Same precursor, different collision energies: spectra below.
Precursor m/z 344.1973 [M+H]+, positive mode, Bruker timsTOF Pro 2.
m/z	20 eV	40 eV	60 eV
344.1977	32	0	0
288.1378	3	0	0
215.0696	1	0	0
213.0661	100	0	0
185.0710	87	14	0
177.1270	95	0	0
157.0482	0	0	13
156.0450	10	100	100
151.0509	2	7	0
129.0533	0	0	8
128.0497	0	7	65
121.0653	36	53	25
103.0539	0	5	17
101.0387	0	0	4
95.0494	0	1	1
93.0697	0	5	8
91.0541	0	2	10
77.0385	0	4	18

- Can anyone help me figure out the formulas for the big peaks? 177.1270 C12H17O+, 156.0450 C10H6NO+, 128.0497 C9H6N+, 121.0653 C8H9O+, 103.0539 C8H7+, 91.0541 C7H7+, 77.0385 C6H5+
- Candidate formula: C19H25N3O3
- Which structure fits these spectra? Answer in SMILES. O(CC(C)C)c1ccc(CCNC(=O)c2c(C)c(C)n[nH]c2=O)cc1
